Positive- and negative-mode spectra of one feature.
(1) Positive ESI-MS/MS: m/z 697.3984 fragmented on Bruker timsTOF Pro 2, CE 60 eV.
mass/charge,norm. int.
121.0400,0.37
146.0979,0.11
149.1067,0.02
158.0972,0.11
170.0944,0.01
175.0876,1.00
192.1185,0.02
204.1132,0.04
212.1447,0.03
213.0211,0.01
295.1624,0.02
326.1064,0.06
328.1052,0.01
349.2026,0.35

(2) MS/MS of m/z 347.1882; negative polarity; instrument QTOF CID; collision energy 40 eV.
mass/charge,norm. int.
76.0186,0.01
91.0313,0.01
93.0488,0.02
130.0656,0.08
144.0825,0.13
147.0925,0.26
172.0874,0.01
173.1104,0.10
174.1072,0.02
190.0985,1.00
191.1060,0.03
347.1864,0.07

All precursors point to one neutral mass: 348.1956 from 697.3984 as [2M+H]+, 348.1955 from 347.1882 as [M-H]-.
What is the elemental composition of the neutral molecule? C21H24N4O. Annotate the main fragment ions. from the [M-H]- precursor, 190.0985 C10H12N3O-, 147.0925 C9H11N2-, 144.0825 C10H10N-, 130.0656 C9H8N-. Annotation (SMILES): Cc1cccc2c(CCNC(=O)c3ccc(NCC4CC4)nc3)c[nH]c12.
